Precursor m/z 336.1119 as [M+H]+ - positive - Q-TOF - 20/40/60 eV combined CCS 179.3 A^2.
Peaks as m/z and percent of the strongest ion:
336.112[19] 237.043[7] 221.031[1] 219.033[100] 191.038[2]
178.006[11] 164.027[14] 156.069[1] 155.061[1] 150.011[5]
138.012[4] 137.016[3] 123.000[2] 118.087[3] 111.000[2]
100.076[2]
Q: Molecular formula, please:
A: C16H18ClN3O3
Q: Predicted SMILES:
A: Cc1[nH]c(-c2cccc(Cl)c2)nc1C(=O)N(C)C1COCC1O
